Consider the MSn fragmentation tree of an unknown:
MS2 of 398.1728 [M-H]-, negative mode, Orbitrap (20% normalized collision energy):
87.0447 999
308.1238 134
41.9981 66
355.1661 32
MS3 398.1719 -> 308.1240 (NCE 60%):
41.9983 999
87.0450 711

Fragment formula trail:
C18H25FN3O6- -(C4H7FO)-> C14H18N3O5-
Empirical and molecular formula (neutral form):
C18H26FN3O6
Assigned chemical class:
Nucleosides, nucleotides, and analogues > Pyrimidine nucleosides > Pyrimidine 2-deoxyribonucleosides
SMILES:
CC(C)C(=O)OCC1OC(n2ccc(N)nc2=O)C(C)(F)C1OC(=O)C(C)C
What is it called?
Mericitabine
